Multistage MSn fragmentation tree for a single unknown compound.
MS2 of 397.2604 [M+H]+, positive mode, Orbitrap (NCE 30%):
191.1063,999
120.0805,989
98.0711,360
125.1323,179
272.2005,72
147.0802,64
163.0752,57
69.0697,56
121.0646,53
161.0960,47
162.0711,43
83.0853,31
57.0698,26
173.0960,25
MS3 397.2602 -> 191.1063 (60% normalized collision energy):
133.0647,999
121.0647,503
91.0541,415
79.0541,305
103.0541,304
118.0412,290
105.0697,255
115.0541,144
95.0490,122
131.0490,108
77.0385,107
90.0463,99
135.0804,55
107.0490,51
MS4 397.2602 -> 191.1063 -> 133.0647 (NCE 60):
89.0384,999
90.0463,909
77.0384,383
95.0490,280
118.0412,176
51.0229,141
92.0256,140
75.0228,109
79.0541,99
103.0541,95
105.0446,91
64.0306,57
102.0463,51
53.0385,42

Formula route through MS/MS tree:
C23H33N4O2+ -(C11H18N4)-> C12H15O2+ -(C3H6O)-> C9H9O+
1. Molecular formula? C23H32N4O2
2. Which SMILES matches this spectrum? CC(C)C1CCC(C(=O)NC(Cc2ccccc2)C(=O)Nc2cnn(C)c2)CC1
